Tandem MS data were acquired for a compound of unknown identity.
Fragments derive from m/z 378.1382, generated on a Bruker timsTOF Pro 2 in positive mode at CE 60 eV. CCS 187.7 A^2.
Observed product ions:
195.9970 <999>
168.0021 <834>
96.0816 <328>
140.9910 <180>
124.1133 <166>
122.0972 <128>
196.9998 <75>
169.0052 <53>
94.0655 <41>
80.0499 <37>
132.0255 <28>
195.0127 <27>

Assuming [M+H]+, subtracting the adduct gives 378.1382 - 1.0073 = 377.1309 Da for the neutral.
Considering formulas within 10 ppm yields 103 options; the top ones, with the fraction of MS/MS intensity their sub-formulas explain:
C14H18F3N5O4 -0.4 ppm, 96%
C19H21ClFN3O2 +0.8 ppm, 100%
C18H21FN3O3P +1.2 ppm, 100%
C12H23N7O3S2 +1.4 ppm, 96%
C15H22F2N3O4P -1.8 ppm, 97%
Candidates C19H21ClFN3O2 and C18H21FN3O3P explain the spectrum equally; C19H21ClFN3O2 is correct (+0.8 ppm, RDBE 10).
Fragment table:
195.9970 C9H4ClFNO+, loss of C10H18N2O
168.0021 C8H4ClFN+, loss of C11H18N2O2
124.1133 C8H14N+, loss of C11H8ClFN2O2
96.0816 C6H10N+, loss of C13H12ClFN2O2
94.0655 C6H8N+, loss of C13H14ClFN2O2
80.0499 C5H6N+, loss of C14H16ClFN2O2
Best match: Cc1onc(-c2c(F)cccc2Cl)c1C(=O)NC1CCN2CCCCC12 [C19H21ClFN3O2]
